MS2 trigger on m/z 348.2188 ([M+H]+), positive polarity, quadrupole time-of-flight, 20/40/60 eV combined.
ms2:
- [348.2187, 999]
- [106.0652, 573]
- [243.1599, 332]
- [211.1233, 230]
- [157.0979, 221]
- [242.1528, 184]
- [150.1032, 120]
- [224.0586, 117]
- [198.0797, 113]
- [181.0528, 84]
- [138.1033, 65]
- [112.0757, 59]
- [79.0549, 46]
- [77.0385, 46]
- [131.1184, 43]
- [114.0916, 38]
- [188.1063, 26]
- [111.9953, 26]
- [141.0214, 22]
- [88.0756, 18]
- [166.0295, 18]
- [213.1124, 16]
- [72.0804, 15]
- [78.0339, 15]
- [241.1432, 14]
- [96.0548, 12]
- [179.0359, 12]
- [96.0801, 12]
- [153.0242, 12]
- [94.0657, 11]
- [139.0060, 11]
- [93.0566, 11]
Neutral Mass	347.2110
Precursor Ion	C21H26N5+
Formula	C21H25N5
Smiles	Cc1ccncc1CNc1ccc(Cc2nnc3n2CCCCC3)cc1
